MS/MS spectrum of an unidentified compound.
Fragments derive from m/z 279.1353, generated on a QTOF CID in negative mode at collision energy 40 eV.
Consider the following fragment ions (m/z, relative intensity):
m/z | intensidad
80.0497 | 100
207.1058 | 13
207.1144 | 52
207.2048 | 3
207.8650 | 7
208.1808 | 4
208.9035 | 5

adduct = [M-H]-
formula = C14H20N2O4
smiles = Cn1cccc1C(=O)N(CCC(=O)O)C1CCOCC1
